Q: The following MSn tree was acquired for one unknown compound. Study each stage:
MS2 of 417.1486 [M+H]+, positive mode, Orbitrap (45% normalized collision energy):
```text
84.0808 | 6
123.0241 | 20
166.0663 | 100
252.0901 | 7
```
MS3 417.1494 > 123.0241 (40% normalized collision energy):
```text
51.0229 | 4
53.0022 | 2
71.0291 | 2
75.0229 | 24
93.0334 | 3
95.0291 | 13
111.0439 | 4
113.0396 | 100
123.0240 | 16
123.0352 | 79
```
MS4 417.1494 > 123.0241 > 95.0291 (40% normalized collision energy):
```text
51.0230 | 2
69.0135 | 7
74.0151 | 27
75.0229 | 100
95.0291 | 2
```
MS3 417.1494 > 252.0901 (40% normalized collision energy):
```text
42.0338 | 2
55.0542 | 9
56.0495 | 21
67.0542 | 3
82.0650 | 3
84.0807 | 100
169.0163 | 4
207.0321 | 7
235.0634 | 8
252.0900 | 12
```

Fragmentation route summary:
C21H23ClFN4O2+ -(C14H19ClN4O)-> C7H4FO+ -(CO)-> C6H4F+
C21H23ClFN4O2+ -(C9H8FNO)-> C12H15ClN3O+
- Best-fit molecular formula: C21H22ClFN4O2
- Putative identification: Halopemide
- Deduced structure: O=C(NCCN1CCC(n2c(=O)[nH]c3cc(Cl)ccc32)CC1)c1ccc(F)cc1
